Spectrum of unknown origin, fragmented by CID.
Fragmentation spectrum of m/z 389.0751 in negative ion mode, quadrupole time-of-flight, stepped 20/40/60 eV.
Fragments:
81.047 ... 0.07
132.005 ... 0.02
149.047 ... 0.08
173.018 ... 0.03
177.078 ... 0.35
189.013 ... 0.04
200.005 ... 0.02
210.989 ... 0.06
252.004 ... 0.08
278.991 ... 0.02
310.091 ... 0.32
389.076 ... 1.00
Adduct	[M-H]-
Formula	C17H18N4O3S2
Smiles	CCn1nc(C)cc1C(=O)Nc1nc(-c2ccc(S(C)(=O)=O)cc2)cs1
